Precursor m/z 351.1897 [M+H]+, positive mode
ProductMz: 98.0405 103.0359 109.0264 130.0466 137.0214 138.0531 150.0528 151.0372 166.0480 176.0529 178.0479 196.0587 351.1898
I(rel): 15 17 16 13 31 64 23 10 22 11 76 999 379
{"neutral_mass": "350.1817", "candidate_formulas": "C16H25F3N2O3 (+2.0 ppm), C12H27N6O4P (-2.0 ppm), C12H24F2N8S (+3.3 ppm), C16H28ClF5 (+7.0 ppm), C11H23F5N6O (-8.4 ppm); 44 CHNOPSFCl formulas within 10 ppm", "formula": "C16H25F3N2O3", "fragments": "196.0587 C7H9F3NO2+, 178.0479 C7H7F3NO+, 138.0531 C5H7F3N+, 137.0214 C5H4F3O+", "smiles": "O=C(CN1CC(C(=O)O)C(C(F)(F)F)C1)NCCC1CCCCC1", "instrument": "Bruker timsTOF Pro 2", "collision_energy": "stepped 20/40/60 eV", "ccs": "188.4"}
